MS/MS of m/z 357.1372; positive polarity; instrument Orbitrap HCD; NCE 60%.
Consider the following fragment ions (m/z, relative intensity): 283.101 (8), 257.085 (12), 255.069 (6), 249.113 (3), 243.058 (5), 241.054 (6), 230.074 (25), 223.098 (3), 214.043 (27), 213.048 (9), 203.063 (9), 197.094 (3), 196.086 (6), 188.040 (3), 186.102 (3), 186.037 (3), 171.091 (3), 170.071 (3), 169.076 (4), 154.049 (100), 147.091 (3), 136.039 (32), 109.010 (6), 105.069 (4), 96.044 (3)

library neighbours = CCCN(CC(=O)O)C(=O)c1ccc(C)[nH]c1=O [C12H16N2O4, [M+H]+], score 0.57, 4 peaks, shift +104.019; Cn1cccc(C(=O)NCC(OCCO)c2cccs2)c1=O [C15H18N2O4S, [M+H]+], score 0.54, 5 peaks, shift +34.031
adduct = [M+H]+
neutral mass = 356.1307
candidate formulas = C11H23ClFN6O2P (+1.8 ppm), C18H20N4O2S (-2.2 ppm), C9H19F2N8O3P (+3.8 ppm), C12H26Cl2N6S (-4.9 ppm); 42 CHNOPSFCl formulas within 5 ppm
formula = C18H20N4O2S
precursor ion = C18H21N4O2S+
fragments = 283.101 C15H15N4S+; 257.085 C13H13N4S+; 255.069 C13H11N4S+; 241.054 C12H9N4S+; 105.069 C8H9+
